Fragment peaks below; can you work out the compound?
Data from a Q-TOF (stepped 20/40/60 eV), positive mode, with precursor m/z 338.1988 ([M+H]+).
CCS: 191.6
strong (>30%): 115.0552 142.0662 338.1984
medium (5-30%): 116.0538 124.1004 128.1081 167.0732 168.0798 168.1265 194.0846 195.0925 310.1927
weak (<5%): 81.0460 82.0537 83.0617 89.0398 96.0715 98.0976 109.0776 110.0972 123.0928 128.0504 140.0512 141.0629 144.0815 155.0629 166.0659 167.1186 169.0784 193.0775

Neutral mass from [M+H]+: 338.1988 - 1.0073 = 337.1915 Da.
21 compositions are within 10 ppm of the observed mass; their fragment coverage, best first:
C19H23N5O +3.7 ppm, 94%
C16H24FN5O2 +0.4 ppm, 86%
C17H28N3O2P -1.2 ppm, 85%
C16H27N5OS -6.3 ppm, 71%
Going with C19H23N5O here - most fragments fit it, +3.7 ppm off, RDBE 11.
Interpretation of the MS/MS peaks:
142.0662 C10H8N+, loss of C9H16N4O
140.0512 C10H6N+, loss of C9H18N4O
128.1081 C7H14NO+, loss of C12H10N4
Verdict: CC1CN(Cc2cn(Cc3cnc4ccccc4c3)nn2)CC(C)O1 (formula C19H23N5O).
Note: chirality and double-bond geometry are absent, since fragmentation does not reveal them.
